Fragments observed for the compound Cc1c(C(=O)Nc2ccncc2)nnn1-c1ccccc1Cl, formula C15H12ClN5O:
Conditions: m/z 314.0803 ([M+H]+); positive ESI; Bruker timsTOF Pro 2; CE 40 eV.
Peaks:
major (>30%)	121.0402 [C6H5N2O+] 152.0265 164.0267
moderate (5-30%)	95.0606 [C5H7N2+] 105.0451 [C6H5N2+] 107.0608 111.0000 [C6H4Cl+] 192.0215 222.1030 250.0979
